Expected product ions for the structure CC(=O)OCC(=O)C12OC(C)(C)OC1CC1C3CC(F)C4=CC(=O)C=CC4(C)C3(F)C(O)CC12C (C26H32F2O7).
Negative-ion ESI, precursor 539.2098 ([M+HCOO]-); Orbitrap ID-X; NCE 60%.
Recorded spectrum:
TALL, over 30%: 44.998 | MEDIUM, 5 to 30%: 59.013, 187.040, 263.107, 359.108
